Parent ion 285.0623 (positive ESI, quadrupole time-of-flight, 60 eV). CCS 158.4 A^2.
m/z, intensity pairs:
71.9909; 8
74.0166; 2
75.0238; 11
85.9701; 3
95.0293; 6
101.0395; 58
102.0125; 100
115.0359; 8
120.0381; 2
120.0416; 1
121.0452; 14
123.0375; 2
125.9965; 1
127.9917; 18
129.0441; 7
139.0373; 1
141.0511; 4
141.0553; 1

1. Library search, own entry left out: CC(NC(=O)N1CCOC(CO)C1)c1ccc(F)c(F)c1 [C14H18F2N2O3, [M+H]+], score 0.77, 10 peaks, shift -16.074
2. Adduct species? [M+H]+
3. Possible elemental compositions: C11H10F2N4OS (+2.4 ppm), C16H7F3N2 (-3.9 ppm), C11H5FN8O (-7.1 ppm); 42 CHNOPSFCl formulas within 10 ppm
4. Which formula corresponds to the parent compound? C11H10F2N4OS
5. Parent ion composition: C11H11F2N4OS+
6. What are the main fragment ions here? 141.0511 C8H7F2+; 127.9917 C3H2N3OS+; 121.0452 C8H6F+; 115.0359 C6H5F2+; 102.0125 C2H4N3S+; 95.0293 C6H4F+
7. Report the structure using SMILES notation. O=C(NCCc1cc(F)cc(F)c1)Nc1cnns1
